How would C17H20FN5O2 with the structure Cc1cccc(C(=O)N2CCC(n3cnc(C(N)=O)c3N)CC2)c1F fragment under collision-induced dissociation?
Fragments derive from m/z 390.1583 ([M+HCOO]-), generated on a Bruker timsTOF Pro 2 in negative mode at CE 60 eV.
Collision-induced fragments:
Tall (30-100%): 125.046 [C4H5N4O-]
Medium (5-30%): 107.036 [C4H3N4-] 108.020 [C4H2N3O-]
Ion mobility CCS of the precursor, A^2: 210.2
